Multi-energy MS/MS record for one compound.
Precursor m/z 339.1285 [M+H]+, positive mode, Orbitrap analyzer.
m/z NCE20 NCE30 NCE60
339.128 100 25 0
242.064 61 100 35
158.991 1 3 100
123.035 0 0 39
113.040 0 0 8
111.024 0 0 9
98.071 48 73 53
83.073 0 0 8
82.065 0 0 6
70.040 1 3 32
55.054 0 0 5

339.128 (C15H20FN4O2S+) rules the low-energy spectrum, and 158.991 (C6H4FO2S+) rules the high-energy one.
{"fragments": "242.064 C11H13FNO2S+, 158.991 C6H4FO2S+, 98.071 C4H8N3+, 70.040 C2H4N3+", "formula": "C15H19FN4O2S", "smiles": "N1(S(=O)(=O)c2ccccc2F)CCCCC1c1nncn1CC", "name": "2-(4-ETHYL-4H-1,2,4-TRIAZOL-3-YL)-1-(2-FLUOROBENZENESULFONYL)PIPERIDINE"}
